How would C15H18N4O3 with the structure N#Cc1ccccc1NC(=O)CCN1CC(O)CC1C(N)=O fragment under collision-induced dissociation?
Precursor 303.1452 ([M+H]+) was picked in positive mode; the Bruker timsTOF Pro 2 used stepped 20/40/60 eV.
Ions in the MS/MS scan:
- WEAK: 98.0605 [C5H8NO+], 173.0716 [C10H9N2O+]
- MEDIUM: 68.0503 [C4H6N+], 80.0502 [C5H6N+], 117.0452 [C7H5N2+], 122.0605 [C7H8NO+], 145.0401 [C8H5N2O+], 223.0872 [C14H11N2O+], 303.1457 [C15H19N4O3+]
- STRONG: 86.0608 [C4H8NO+], 143.0822 [C6H11N2O2+], 258.1243 [C14H16N3O2+]
